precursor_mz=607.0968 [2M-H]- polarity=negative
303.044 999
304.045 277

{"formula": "C14H12N2O4S", "precursor_ion": "C28H23N4O8S2-", "fragments": "303.044 C14H11N2O4S-", "instrument": "Bruker timsTOF Pro 2", "collision_energy": "20 eV", "ccs": "283.2"}
